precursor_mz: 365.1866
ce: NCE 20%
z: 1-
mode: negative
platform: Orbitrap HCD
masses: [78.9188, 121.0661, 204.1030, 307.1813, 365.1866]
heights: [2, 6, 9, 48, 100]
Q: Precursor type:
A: [M-H]-
Q: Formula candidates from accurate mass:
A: C22H26N2O3 (-1.3 ppm), C17H35ClN2S2 (+2.3 ppm), C15H26N8OS (-3.1 ppm), C19H27FN2O4 (-4.4 ppm); 25 CHNOPSFCl formulas within 5 ppm
Q: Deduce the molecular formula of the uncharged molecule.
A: C22H26N2O3
Q: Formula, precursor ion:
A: C22H25N2O3-
Q: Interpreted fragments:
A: 307.1813 C20H23N2O-, 121.0661 C8H9O-
Q: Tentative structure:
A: CCc1cccc(OCC(=O)Nc2cccc(C(=O)N3CCCCC3)c2)c1
